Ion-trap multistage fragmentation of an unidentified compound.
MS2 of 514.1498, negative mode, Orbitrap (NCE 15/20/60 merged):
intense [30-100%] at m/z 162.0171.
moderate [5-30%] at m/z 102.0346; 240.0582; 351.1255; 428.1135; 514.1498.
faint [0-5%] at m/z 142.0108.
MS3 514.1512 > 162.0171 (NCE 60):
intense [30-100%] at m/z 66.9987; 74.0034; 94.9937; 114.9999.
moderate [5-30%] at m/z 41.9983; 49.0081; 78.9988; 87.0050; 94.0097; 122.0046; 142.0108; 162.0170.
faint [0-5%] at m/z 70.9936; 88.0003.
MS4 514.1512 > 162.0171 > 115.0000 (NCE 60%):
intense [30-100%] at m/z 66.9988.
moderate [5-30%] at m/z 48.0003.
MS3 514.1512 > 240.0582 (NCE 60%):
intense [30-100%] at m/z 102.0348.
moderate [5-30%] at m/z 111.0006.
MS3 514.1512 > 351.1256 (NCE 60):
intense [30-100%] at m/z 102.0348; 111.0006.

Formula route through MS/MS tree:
C27H24ClF3N3O2- -(C21H21ClN2O)-> C6H3F3NO- -(CH2FN)-> C5HF2O-
C27H24ClF3N3O2- -(C6H4F3NO)-> C21H20ClN2O-
{"adduct": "[M-H]-", "formula": "C27H25ClF3N3O2", "class": "Phenylpropanoids and polyketides / Stilbenes", "smiles": "CC(NC(=O)C(C)(C)Oc1ccc(C(F)(F)F)cn1)C(Cc1ccc(Cl)cc1)c1cccc(C#N)c1"}
